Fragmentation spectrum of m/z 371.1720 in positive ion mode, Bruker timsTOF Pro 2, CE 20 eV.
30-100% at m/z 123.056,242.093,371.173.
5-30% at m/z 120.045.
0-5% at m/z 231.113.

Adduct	[M+K]+
Formula	C19H28N2O3
Smiles	CN(C)C(=O)COc1ccccc1CN1CCOC2(CCCC2)C1
